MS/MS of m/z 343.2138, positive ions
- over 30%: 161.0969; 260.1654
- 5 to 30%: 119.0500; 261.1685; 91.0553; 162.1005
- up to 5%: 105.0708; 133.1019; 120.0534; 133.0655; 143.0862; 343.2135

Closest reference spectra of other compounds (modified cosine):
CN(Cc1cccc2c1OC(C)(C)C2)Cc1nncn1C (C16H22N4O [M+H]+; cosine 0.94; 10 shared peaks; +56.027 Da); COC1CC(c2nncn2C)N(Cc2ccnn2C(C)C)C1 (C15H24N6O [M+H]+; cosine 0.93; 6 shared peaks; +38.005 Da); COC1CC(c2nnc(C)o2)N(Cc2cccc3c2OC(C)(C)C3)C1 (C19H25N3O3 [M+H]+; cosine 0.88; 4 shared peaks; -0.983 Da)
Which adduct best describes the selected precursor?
[M+H]+
Formula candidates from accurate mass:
C10H28FN8O2P (+2.4 ppm), C19H26N4O2 (+2.8 ppm), C11H31ClN8S (-4.6 ppm); 33 CHNOPSFCl formulas within 10 ppm
Which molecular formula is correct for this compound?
C19H26N4O2
Deduce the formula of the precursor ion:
C19H27N4O2+
Annotated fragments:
260.1654 C16H22NO2+, 161.0969 C11H13O+, 119.0500 C8H7O+, 105.0708 C8H9+, 91.0553 C7H7+
Ring/double-bond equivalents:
9
Canonical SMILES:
c1(CN2CC(OC)CC2c2nncn2C)cccc2c1OC(C)(C)C2
MS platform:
Bruker timsTOF Pro 2
Which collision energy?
20/40/60 eV combined
Collision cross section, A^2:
179.4
